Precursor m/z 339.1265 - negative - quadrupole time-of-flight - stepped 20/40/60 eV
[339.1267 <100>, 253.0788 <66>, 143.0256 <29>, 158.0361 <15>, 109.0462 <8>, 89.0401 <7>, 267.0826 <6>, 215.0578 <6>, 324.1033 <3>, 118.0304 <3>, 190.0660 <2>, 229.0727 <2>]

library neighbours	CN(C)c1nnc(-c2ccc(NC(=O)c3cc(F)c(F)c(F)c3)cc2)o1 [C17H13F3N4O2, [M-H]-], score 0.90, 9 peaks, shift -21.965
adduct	[M-H]-
neutral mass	340.1336
candidate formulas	C18H17FN4O2 (+0.7 ppm), C12H23Cl2FN6 (-2.2 ppm), C15H18F2N4O3 (-2.7 ppm), C7H20ClF3N8O2 (-3.6 ppm); 60 CHNOPSFCl formulas within 10 ppm
formula	C18H17FN4O2
fragments	215.0578 C10H7N4O2-; 158.0361 C8H4N3O-; 143.0256 C8H3N2O-; 109.0462 C7H6F-; 89.0401 C7H5-
smiles	Cc1ccc(C(=O)Nc2ccc(-c3nnc(N(C)C)o3)cc2)cc1F
